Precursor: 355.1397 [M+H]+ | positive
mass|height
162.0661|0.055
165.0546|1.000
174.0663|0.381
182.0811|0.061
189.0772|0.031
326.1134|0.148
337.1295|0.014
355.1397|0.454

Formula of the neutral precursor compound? C18H18N4O4. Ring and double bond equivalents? 12. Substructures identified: amide; methoxy; benzene ring; pyrazole; pyrimidine. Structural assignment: COc1cc(OC)cc(C(=O)N2CCc3nc4cc[nH]n4c(=O)c3C2)c1. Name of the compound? 7-(3,5-dimethoxybenzoyl)-5,6,7,8-tetrahydropyrazolo[1,5-a]pyrido[4,3-d]pyrimidin-9(1H)-one. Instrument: Orbitrap ID-X. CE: NCE 20%.
